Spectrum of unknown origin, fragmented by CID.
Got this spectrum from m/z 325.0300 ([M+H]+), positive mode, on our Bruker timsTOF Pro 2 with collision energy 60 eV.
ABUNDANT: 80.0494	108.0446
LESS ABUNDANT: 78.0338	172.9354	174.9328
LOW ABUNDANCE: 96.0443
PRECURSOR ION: C12H14BrN4O2+
FRAGMENTS: 172.9354 C4H2BrN2O+; 108.0446 C6H6NO+; 80.0494 C5H6N+; 78.0338 C5H4N+
FORMULA: C12H13BrN4O2
GROUPS: amide; pyridine; pyrazole; aryl bromide
SMILES: CCOc1ncccc1CNC(=O)c1[nH]ncc1Br
